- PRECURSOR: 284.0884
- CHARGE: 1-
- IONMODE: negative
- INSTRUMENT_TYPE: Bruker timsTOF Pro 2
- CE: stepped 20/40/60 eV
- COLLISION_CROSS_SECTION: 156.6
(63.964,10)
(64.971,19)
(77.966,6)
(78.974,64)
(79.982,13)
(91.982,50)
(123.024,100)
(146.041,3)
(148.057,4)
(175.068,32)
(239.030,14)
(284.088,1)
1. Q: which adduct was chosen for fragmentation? [M-H]-
2. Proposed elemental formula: C12H16FN3O2S
3. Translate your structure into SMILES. CN(C)S(=O)(=O)NCCc1c[nH]c2cc(F)ccc12
